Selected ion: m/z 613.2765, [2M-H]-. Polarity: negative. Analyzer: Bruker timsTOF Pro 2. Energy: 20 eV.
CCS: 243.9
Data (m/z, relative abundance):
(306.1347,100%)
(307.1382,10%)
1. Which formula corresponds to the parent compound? C16H21NO5
2. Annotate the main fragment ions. 306.1347 C16H20NO5-
